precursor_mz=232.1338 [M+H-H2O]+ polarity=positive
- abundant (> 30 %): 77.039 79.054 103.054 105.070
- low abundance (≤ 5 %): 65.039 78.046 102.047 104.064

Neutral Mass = 249.1365
Formula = C14H19NO3
Smiles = CCCC(NC(=O)Cc1cccc(C)c1)C(=O)O
Instrument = Bruker timsTOF Pro 2
Collision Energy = 60 eV
Ccs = 155.0
